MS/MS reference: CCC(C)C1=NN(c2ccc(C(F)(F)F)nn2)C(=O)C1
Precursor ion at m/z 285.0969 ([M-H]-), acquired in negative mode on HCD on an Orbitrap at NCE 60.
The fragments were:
Large:
162.0279 [C5H3F3N3-],255.0495 [C10H6F3N4O-],94.0094,207.0370
Medium:
197.0713,114.0156 [C5H2F2N-],41.9981 [CNO-],187.0305,237.0838,68.9953 [CF3-],217.0778,132.0198 [C6H2N3O-]
